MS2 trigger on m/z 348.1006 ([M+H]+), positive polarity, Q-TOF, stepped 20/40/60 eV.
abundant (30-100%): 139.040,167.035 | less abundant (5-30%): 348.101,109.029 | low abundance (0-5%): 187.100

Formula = C18H18ClNO4
Name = 3-[2-(7-chloro-2,3,4,5-tetrahydro-1H-1-benzazepin-1-yl)-2-oxoethoxy]-2-methyl-4H-pyran-4-one
Smiles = Cc1occc(=O)c1OCC(=O)N1CCCCc2cc(Cl)ccc21
